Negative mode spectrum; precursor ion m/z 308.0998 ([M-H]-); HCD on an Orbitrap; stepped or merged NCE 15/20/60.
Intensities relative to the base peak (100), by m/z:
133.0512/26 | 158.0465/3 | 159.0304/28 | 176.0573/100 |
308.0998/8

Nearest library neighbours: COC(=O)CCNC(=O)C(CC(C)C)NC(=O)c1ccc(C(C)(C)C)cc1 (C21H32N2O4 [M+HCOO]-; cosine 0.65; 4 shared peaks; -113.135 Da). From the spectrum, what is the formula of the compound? C12H15N5O5. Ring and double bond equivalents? 8. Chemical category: Pyrrolopyrimidine nucleosides and nucleotides. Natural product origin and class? Carbohydrates / Nucleosides. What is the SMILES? NC(=O)c1cn(C2OC(CO)C(O)C2O)c2ncnc(N)c12. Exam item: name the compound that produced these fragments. sangivamycin. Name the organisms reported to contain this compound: Streptomyces sparsogenes.
